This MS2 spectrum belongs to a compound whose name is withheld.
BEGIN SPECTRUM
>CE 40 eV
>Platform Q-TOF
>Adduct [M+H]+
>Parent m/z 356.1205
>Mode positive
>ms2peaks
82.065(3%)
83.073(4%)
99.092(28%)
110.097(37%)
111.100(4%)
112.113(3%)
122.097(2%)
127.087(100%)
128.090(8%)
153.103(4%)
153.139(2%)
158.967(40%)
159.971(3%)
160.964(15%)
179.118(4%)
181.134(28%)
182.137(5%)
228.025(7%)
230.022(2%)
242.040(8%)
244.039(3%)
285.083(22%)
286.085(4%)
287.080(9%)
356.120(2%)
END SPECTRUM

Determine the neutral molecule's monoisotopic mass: 355.1121
Which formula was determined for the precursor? C16H23ClN3O2S+
Assign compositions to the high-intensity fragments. 285.083 C13H18ClN2OS+; 242.040 C11H13ClNOS+; 228.025 C10H11ClNOS+; 181.134 C10H17N2O+; 158.967 C6H4ClOS+; 127.087 C6H11N2O+; 110.097 C7H12N+; 99.092 C5H11N2+
Formula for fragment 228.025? C10H11ClNOS+
Loss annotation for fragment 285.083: C3H5NO
What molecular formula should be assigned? C16H22ClN3O2S
Count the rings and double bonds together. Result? 7
What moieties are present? amide, lactam, tertiary amine, piperidine, thiophene, aryl chloride
Q: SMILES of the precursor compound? Cc1csc(C(=O)NC2CCN(C3CCN(C)C3=O)CC2)c1Cl
